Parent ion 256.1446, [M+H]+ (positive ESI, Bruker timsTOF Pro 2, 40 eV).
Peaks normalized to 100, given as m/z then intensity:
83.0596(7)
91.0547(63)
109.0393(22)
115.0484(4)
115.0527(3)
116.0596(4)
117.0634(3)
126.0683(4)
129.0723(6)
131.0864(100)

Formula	C15H17N3O
Smiles	Cn1cc(C(=O)NC2CCCc3ccccc32)cn1
